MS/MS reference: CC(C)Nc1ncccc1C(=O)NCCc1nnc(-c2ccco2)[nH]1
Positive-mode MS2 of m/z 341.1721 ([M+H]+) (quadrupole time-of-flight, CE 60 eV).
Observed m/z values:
# > 30 %
93.0448 [C5H5N2+] 121.0400 [C6H5N2O+] 145.0767 [C9H9N2+]
# 5–30 %
78.0339 [C5H4N+] 103.0293 [C6H3N2+] 104.0497 [C7H6N+] 123.0558 [C6H7N2O+] 162.0669 [C8H8N3O+]
# ≤ 5 %
91.0545 95.0607 [C5H7N2+] 117.0573 [C8H7N+] 118.0654 [C8H8N+] 134.0717 [C7H8N3+] 144.0685 [C9H8N2+]
CCS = 186.7
